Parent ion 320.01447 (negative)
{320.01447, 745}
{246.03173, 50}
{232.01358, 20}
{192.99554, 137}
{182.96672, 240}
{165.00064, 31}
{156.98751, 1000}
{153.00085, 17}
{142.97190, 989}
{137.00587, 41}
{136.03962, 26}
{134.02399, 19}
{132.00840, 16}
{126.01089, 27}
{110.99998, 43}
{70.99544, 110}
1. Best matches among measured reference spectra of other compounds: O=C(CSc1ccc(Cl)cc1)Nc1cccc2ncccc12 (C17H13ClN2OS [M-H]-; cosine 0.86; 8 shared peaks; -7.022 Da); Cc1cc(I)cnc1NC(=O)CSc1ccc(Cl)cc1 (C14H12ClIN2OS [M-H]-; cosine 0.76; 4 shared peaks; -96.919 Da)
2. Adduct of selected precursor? [M-H]-
3. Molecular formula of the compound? C15H12ClNO3S
4. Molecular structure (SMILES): O=C(CSc1ccc(Cl)cc1)Nc1ccc2c(c1)OCO2
5. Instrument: Orbitrap ID-X
6. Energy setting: stepped or merged NCE 20/30/60
